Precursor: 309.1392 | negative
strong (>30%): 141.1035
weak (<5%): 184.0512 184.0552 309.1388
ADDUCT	[M-H]-
NEUTRAL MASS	310.1463
FORMULA	C14H22N4O2S
PRECURSOR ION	C14H21N4O2S-
GROUPS	amide, urea, piperidine, thiazole
SMILES	C1(C(=O)NC)CCCN(C(=O)NCc2ncc(CC)s2)C1
NAME	N1-[(5-ethyl-1,3-thiazol-2-yl)methyl]-N3-methylpiperidine-1,3-dicarboxamide
INSTRUMENT	Bruker timsTOF Pro 2
COLLISION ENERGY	20 eV
CCS	175.9
